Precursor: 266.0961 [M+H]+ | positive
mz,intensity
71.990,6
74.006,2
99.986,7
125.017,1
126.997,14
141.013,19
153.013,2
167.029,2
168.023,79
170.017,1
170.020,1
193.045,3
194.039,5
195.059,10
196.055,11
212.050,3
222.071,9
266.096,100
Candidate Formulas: C12H15N3O2S (+1.2 ppm), C9H16FN3O3S (-3.1 ppm), C10H20NO3PS (-5.0 ppm); 22 CHNOPSFCl formulas within 10 ppm
Formula: C12H15N3O2S
Fragments: 222.071 C10H12N3OS+; 196.055 C8H10N3OS+; 168.023 C6H6N3OS+
Smiles: Cc1nsc2ncn(CCOCC3CC3)c(=O)c12
Instrument: Bruker timsTOF Pro 2
Collision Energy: stepped 20/40/60 eV
Ccs: 160.1
